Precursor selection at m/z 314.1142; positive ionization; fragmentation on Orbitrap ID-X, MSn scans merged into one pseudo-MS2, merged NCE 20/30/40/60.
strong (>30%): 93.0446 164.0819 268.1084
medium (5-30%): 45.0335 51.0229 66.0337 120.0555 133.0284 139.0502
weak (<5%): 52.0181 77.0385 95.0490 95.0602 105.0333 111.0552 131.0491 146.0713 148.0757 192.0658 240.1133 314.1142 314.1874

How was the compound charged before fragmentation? [M+H]+. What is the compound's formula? C16H15N3O4. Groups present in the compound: carboxylic acid; amide; benzene ring; pyrimidine. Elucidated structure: Cc1cc(C(=O)N2CCOc3ccccc3C2C(=O)O)ncn1.
